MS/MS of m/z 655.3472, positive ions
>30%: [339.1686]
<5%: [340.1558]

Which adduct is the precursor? [2M+Na]+. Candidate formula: C18H24N2O3. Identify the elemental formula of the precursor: C36H48N4NaO6+. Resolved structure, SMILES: CC(C)Oc1ccc2c(c1)CCCN2C(=O)C1CCCC(=O)N1. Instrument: Bruker timsTOF Pro 2. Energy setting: 60 eV. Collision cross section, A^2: 278.7.
